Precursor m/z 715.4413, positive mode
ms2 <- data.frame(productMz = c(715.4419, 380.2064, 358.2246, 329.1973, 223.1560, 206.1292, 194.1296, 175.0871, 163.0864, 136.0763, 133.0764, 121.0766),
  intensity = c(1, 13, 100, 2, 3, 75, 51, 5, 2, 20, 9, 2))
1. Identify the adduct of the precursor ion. [2M+H]+
2. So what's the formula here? C19H27N5O2
3. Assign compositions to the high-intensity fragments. 358.2246 C19H28N5O2+; 206.1292 C11H16N3O+; 194.1296 C10H16N3O+; 136.0763 C8H10NO+; 133.0764 C8H9N2+
4. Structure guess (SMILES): CC(C)c1[nH]ccc1C(=O)NCC1CCC(=O)N(C)C1c1cnn(C)c1
5. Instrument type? Bruker timsTOF Pro 2
6. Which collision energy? stepped 20/40/60 eV
7. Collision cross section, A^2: 275.7
